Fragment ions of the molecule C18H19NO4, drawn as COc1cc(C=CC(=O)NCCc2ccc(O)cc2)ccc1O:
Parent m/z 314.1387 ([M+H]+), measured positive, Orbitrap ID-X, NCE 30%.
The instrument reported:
high (> 30 %): [121.0647 [C8H9O+]; 177.0549 [C10H9O3+]]
mid (5–30 %): [145.0284 [C9H5O2+]]
low (≤ 5 %): [314.1403 [C18H20NO4+]]
